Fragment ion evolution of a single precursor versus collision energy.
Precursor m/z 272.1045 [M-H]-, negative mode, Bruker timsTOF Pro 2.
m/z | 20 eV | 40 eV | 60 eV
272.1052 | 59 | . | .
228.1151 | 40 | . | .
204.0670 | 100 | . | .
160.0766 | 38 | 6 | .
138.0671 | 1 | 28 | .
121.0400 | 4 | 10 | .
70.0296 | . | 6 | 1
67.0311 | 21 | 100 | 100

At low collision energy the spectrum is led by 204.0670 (C11H10NO3-); at high energy, 67.0311 (C3H3N2-) takes over.
1. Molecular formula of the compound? C14H15N3O3
2. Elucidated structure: O=C(CCn1cccn1)NCc1cccc(C(=O)O)c1
3. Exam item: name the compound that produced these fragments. 3-{[3-(1H-pyrazol-1-yl)propanamido]methyl}benzoic acid
